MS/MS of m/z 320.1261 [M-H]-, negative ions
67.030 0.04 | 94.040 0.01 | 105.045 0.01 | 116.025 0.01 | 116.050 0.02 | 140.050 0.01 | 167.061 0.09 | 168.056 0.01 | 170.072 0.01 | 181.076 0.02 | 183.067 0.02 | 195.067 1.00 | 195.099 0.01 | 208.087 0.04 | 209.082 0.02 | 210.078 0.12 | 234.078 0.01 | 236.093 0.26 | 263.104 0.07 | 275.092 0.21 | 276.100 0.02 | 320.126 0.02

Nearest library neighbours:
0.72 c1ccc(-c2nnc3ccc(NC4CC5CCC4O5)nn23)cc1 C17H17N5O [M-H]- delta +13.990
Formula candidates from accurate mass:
C12H20FN3O6 (-0.7 ppm), C16H15N7O (-1.3 ppm), C15H25ClFNOS (+1.4 ppm), C21H17F2N (+1.5 ppm); 20 CHNOPSFCl formulas within 5 ppm
Molecular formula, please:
C16H15N7O
Rings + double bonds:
13
Compound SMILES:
c1cc2nnc(-c3ccccc3)n2nc1Nc1cnn(CCO)c1
Instrument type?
Orbitrap ID-X
CE:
NCE 45%
